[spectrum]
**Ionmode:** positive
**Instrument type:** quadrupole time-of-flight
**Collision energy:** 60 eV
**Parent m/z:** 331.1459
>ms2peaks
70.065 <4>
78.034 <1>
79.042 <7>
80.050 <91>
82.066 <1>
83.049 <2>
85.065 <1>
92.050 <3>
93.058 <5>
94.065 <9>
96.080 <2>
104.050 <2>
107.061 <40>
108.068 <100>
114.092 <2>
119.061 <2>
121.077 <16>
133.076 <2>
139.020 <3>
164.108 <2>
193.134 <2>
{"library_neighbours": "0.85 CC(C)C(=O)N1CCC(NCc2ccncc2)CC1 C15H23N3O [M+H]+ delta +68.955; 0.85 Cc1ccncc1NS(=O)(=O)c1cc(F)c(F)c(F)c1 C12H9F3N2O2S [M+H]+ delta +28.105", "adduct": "[M+H]+", "candidate_formulas": "C18H19FN2O3 (+2.0 ppm), C12H20FN6O2P (+5.1 ppm), C18H19F5 (-6.3 ppm), C15H23FN2O3S (-8.2 ppm); 58 CHNOPSFCl formulas within 10 ppm", "formula": "C18H19FN2O3", "fragments": "108.068 C6H8N2+; 107.061 C6H7N2+; 80.050 C5H6N+", "smiles": "O=C(c1c(O)cccc1F)N(Cc1ccncc1)CC1CCCO1"}
